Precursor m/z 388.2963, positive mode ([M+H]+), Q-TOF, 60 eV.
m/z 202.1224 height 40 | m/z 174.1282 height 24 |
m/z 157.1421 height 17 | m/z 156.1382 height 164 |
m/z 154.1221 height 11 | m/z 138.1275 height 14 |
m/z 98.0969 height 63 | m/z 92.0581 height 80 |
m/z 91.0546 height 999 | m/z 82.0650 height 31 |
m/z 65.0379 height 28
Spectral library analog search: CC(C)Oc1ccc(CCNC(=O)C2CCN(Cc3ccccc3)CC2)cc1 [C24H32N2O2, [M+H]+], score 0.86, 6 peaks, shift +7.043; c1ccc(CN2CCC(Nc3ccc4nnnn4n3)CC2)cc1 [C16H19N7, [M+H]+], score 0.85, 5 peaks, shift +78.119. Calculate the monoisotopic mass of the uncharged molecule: 387.2886. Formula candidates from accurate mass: C16H37N9S (-0.6 ppm), C23H37N3O2 (+1.2 ppm), C13H35F2N9O2 (+2.2 ppm), C22H42ClNO2 (-3.6 ppm), C28H37N (-9.2 ppm); 15 CHNOPSFCl formulas within 10 ppm. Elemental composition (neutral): C23H37N3O2. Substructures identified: amide, alcohol, tertiary amine, benzene ring, piperidine. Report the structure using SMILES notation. CC(O)CN1CCC(CN(C)C(=O)C2CCN(Cc3ccccc3)CC2)CC1.
